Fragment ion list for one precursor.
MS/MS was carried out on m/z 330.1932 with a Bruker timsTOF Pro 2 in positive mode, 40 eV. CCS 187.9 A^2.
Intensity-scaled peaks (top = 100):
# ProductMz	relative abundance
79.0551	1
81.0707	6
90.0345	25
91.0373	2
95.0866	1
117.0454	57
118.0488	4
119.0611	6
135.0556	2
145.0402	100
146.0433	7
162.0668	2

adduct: [M+H]+
neutral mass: 329.1852
precursor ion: C17H24N5O2+
fragments: 90.0345 C6H4N+, 81.0707 C6H9+
formula: C17H23N5O2
groups: amide; benzene ring
smiles: CC1(C)CCC(CCNC(=O)c2cccc(-n3cnnn3)c2)OC1
